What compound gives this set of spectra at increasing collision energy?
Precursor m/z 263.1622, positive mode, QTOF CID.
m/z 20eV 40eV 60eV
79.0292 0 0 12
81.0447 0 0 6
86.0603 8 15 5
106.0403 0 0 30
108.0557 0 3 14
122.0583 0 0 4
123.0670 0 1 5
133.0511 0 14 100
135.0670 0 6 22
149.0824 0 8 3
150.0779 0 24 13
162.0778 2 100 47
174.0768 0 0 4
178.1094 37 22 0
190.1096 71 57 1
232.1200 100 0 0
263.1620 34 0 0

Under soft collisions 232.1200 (C11H14N5O+) leads; under hard collisions 133.0511 (C6H5N4+) leads.
ADDUCT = [M+H]+
FRAGMENTS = 232.1200 C11H14N5O+, 190.1096 C9H12N5+, 178.1094 C8H12N5+, 162.0778 C7H8N5+, 150.0779 C6H8N5+, 135.0670 C6H7N4+, 133.0511 C6H5N4+, 86.0603 C4H8NO+
FORMULA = C12H18N6O
SMILES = CCN(CCC(=O)NC)c1ncnc2c1ncn2C
